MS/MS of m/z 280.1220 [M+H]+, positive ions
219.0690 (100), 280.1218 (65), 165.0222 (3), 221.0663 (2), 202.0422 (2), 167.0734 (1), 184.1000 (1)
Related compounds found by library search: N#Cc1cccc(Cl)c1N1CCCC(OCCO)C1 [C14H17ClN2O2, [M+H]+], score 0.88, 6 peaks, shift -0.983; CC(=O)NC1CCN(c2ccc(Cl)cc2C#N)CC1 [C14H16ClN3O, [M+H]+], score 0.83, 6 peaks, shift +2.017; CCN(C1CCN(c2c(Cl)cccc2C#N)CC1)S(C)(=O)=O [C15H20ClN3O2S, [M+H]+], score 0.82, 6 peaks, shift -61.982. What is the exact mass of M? 279.1138. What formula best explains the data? C14H18ClN3O. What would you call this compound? 5-chloro-2-{4-[(2-hydroxyethyl)amino]piperidin-1-yl}benzonitrile. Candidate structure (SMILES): C(O)CNC1CCN(c2ccc(Cl)cc2C#N)CC1. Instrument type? Bruker timsTOF Pro 2. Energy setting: 20 eV. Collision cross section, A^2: 163.2.
